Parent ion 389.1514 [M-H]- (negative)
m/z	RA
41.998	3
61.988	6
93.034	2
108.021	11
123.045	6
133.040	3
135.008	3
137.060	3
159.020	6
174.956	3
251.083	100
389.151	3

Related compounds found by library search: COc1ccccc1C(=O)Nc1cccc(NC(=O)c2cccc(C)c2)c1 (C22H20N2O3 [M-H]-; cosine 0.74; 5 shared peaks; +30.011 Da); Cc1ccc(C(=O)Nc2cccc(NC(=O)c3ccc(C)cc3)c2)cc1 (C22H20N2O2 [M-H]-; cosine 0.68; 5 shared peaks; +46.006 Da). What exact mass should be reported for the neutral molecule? 390.1580. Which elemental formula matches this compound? C23H22N2O4. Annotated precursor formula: C23H21N2O4-. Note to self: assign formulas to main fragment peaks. 251.083 C15H11N2O2-; 159.020 C8H3N2O2-; 123.045 C7H7O2-. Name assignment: 2,6-dimethoxy-N-{3-[(2-methylbenzoyl)amino]phenyl}benzamide. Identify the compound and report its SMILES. COc1cccc(OC)c1C(=O)Nc1cccc(NC(=O)c2ccccc2C)c1. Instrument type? Orbitrap ID-X. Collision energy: NCE 45%.
